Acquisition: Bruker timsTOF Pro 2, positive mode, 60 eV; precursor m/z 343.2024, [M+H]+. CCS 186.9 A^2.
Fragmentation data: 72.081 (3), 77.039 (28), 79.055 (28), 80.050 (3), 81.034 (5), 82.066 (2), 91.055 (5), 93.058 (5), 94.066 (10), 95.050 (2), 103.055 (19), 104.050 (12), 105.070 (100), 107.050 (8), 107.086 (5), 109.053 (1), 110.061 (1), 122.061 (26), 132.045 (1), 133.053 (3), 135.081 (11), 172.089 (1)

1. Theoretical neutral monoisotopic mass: 342.1943
2. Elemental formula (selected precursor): C20H27N2O3+
3. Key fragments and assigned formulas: 122.061 C7H8NO+; 105.070 C8H9+; 103.055 C8H7+; 79.055 C6H7+; 77.039 C6H5+
4. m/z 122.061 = C7H8NO+
5. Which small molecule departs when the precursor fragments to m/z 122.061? C13H19NO2
6. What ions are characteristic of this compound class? 77.039 = phenyl
7. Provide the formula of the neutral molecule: C20H26N2O3
8. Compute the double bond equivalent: 9
9. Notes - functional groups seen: amide, tertiary amine, benzene ring, pyrrolidine, furan
10. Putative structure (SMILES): Cc1cccc(OCC(=O)NCC(c2ccco2)N2CCCC2)c1C
11. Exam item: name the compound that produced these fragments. 2-(2,3-dimethylphenoxy)-N-[2-(furan-2-yl)-2-(pyrrolidin-1-yl)ethyl]acetamide
